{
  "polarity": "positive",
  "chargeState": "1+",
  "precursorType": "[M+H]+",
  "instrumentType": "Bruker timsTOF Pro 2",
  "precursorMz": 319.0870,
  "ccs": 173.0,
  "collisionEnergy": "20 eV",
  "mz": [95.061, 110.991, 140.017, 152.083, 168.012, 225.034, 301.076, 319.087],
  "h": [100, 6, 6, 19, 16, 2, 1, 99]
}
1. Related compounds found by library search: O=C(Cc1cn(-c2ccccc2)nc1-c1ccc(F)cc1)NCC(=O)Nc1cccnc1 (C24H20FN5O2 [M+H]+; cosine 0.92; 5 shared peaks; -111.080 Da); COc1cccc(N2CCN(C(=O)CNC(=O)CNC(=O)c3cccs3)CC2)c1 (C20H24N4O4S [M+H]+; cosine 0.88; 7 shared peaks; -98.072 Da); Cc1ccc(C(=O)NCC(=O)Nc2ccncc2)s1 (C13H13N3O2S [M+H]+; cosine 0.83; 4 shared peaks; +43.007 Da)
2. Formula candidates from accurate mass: C10H13F2N6O2P (-2.7 ppm), C14H14N4O3S (+3.3 ppm), C10H14N4O8 (-4.5 ppm); 73 CHNOPSFCl formulas within 10 ppm
3. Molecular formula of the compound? C14H14N4O3S
4. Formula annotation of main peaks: 168.012 C7H6NO2S+; 152.083 C7H10N3O+; 140.017 C6H6NOS+; 110.991 C5H3OS+; 95.061 C5H7N2+
5. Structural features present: amide; pyridine; thiophene
6. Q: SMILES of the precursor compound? O=C(CNC(=O)c1cccs1)NCC(=O)Nc1ccncc1
